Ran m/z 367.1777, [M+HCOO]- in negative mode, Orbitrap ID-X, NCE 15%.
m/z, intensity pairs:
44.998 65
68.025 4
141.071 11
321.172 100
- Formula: C19H22N4O
- What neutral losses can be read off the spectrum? CH2O2 (formic acid from the adduct) to 321.172
- Write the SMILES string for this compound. CC(C)C(Cn1ccnn1)NC(=O)Cc1cccc2ccccc12
